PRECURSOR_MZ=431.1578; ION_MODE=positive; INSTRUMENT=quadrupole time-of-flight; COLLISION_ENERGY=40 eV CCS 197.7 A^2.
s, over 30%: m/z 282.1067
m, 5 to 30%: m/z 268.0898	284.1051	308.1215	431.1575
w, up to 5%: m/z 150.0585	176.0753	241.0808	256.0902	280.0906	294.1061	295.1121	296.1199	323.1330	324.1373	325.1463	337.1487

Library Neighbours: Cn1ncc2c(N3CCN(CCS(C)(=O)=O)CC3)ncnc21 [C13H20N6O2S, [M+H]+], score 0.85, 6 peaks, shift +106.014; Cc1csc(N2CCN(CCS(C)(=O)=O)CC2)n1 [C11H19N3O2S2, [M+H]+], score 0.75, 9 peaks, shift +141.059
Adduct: [M+H]+
Neutral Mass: 430.1497
Formula: C21H26N4O2S2
Precursor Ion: C21H27N4O2S2+
Groups: sulfone; tertiary amine; benzene ring; piperazine; thiophene; pyrimidine
Smiles: Cc1ccc(-c2csc3ncnc(N4CCN(CCS(C)(=O)=O)CC4)c23)cc1C
Name: 1-[5-(3,4-dimethylphenyl)thieno[2,3-d]pyrimidin-4-yl]-4-(2-methanesulfonylethyl)piperazine
